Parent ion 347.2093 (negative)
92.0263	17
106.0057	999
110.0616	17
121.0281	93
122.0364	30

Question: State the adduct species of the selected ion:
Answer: [M-H]-
Question: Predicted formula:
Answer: C18H28N4O3
Question: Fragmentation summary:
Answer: 122.0364 C5H4N3O-, 106.0057 C4N3O-
Question: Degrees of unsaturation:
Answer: 7
Question: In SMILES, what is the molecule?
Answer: CCOCC(NC(=O)C1CCN(c2oc(C)nc2C#N)CC1)C(C)C
Question: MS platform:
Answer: Bruker timsTOF Pro 2
Question: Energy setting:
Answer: 60 eV
Question: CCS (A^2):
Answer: 193.3
